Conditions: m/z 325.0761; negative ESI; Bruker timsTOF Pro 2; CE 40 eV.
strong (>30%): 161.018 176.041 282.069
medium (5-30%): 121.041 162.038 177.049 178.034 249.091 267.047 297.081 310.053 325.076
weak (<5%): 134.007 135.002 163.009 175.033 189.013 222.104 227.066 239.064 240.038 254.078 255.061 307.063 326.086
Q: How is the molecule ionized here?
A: [M-H]-
Q: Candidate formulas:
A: C16H14N4O2S (-1.1 ppm), C16H20ClO3P (-1.5 ppm), C11H15ClN8S (+1.5 ppm), C13H12F2N4O4 (+2.2 ppm), C15H18O6S (+3.0 ppm); 78 CHNOPSFCl formulas within 10 ppm
Q: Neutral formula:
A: C16H14N4O2S
Q: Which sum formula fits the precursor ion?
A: C16H13N4O2S-
Q: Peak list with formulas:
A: 310.053 C15H10N4O2S-, 297.081 C15H13N4OS-, 282.069 C15H12N3OS-, 177.049 C9H9N2S-, 176.041 C9H8N2S-, 162.038 C9H8NS-, 161.018 C8H5N2S-, 121.041 C6H5N2O-
Q: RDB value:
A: 12
Q: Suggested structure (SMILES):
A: CCc1ccc2nc(NC(=O)c3ccc(C(N)=O)cn3)sc2c1
